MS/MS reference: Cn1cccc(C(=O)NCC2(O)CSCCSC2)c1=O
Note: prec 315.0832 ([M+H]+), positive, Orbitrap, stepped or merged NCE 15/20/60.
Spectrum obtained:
61.0104 5 C2H5S+
85.0104 10 C4H5S+
99.0260 14 C5H7S+
104.9826 5 C3H5S2+
111.0261 5 C6H7S+
116.9826 11 C4H5S2+
136.0394 10 C7H6NO2+
145.0136 100 C6H9S2+
154.0498 50
165.0655 3 C8H9N2O2+
297.0727 59 C13H17N2O2S2+
315.0832 2 C13H19N2O3S2+
